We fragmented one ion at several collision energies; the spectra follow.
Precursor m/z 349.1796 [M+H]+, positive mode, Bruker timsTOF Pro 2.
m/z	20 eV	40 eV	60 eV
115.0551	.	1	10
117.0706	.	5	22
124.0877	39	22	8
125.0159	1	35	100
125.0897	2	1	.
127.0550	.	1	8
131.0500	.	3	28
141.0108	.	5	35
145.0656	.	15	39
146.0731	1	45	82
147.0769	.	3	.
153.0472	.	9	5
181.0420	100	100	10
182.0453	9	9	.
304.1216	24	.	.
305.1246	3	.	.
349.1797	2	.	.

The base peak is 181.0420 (C10H10ClO+) when the collision energy is low and 125.0159 (C7H6Cl+) when it is high.
FRAGMENTS	304.1216 C16H19ClN3O+, 181.0420 C10H10ClO+, 145.0656 C10H9O+, 141.0108 C7H6ClO+, 131.0500 C9H7O+, 125.0159 C7H6Cl+, 124.0877 C6H10N3+, 117.0706 C9H9+
FORMULA	C18H25ClN4O
SMILES	CN(C)C(CNC1CCCOc2cc(Cl)ccc21)c1cnn(C)c1
